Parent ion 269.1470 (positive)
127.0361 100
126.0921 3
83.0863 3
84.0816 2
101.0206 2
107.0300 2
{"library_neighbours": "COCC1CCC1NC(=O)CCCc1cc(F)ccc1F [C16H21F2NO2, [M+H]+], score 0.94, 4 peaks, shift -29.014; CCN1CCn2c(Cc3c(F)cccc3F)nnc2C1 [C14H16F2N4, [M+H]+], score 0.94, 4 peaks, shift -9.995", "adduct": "[M+H]+", "formula": "C14H18F2N2O", "fragments": "127.0361 C7H5F2+; 126.0921 C7H12NO+", "smiles": "NC1CCC(CC(=O)NCc2ccc(F)c(F)c2)C1", "instrument": "Bruker timsTOF Pro 2", "collision_energy": "40 eV"}
